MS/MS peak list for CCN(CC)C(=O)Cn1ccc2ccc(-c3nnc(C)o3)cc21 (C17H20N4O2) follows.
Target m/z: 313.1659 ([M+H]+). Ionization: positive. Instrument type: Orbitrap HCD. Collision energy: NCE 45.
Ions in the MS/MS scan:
212.0819  100 (C12H10N3O+), 257.1284  17, 171.0552  7, 143.0602  3
